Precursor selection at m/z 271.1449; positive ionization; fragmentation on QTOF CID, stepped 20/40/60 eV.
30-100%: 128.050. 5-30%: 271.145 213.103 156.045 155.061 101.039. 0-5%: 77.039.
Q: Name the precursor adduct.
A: [M+H]+
Q: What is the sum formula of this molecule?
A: C16H18N2O2
Q: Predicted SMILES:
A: CC1COCC(C)N1C(=O)c1nccc2ccccc12
